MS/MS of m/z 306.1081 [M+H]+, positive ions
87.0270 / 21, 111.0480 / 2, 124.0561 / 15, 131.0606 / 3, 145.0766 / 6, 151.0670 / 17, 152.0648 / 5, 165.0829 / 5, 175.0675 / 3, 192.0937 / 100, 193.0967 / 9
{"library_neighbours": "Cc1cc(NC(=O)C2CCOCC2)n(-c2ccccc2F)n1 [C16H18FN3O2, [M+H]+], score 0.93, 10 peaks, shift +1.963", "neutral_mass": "305.0998", "candidate_formulas": "C15H16FN3OS (+3.3 ppm), C12H14F3N3O3 (+6.9 ppm), C13H20ClNO5 (-7.1 ppm); 44 CHNOPSFCl formulas within 10 ppm", "formula": "C15H16FN3OS", "fragments": "192.0937 C10H11FN3+, 175.0675 C10H8FN2+, 87.0270 C4H7S+", "smiles": "Cc1cc(NC(=O)C2CCCS2)n(-c2ccccc2F)n1", "name": "N-[1-(2-fluorophenyl)-3-methyl-1H-pyrazol-5-yl]thiolane-2-carboxamide", "instrument": "Bruker timsTOF Pro 2", "collision_energy": "40 eV", "ccs": "167.1"}
